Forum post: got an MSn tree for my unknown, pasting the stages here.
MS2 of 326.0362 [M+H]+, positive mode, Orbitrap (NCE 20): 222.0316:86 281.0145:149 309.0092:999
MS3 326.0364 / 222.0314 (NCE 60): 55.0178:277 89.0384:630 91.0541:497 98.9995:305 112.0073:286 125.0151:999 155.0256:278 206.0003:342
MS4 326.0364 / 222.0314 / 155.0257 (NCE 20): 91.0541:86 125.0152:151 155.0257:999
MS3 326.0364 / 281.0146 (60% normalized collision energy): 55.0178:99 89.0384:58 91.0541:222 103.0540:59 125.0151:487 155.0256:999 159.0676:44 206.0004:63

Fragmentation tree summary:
C13H13ClN3O3S+, minus CH3NO gives C12H10ClN2O2S+
Formula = C13H12ClN3O3S
Smiles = COc1ccc(Cl)cc1-c1cc(=O)[nH]c(=S)n1CC(N)=O
